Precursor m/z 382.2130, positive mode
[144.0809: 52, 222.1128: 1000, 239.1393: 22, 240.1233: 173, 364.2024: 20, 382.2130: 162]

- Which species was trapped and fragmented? [M+H]+
- Which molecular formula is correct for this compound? C22H27N3O3
- Class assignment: Indoles
- Translate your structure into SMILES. COCCCn1c(C)cc(C)c(C(=O)NCCc2c[nH]c3ccccc23)c1=O
- MS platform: Orbitrap ID-X
- Collision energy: NCE 20%
